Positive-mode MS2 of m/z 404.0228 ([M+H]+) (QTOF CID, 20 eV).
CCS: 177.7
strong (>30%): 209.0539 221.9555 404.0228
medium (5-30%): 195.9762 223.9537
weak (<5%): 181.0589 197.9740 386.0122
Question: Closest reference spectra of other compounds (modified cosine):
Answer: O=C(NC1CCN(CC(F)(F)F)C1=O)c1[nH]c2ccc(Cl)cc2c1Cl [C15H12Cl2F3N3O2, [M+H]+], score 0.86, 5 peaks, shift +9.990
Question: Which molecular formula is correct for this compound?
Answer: C15H13BrF3N3O2
Question: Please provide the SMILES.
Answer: O=C(NC1CCN(CC(F)(F)F)C1=O)c1[nH]c2ccccc2c1Br
